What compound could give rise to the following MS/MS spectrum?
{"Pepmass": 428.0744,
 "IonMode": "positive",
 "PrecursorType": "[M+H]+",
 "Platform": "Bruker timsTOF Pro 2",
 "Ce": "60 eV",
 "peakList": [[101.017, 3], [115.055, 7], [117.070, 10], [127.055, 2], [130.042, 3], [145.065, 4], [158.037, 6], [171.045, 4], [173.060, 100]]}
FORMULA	C20H17N3O4S2
NAME	2-ethyl-N-{4-[(1,3-thiazol-2-yl)sulfamoyl]phenyl}-1-benzofuran-3-carboxamide
SMILES	CCc1oc2ccccc2c1C(=O)Nc1ccc(S(=O)(=O)Nc2nccs2)cc1
